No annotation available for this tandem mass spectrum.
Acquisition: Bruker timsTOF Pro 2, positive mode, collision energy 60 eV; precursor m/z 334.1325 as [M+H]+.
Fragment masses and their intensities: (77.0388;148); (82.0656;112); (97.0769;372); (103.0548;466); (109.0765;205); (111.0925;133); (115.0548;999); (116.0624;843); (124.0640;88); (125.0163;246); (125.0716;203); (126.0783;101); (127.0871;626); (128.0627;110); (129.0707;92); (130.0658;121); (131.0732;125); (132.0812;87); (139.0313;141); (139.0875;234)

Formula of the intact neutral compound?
C17H20ClN3O2
Structure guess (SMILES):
Clc1cccc(C2CC2NC(=O)COc2c(C)nn(C)c2C)c1
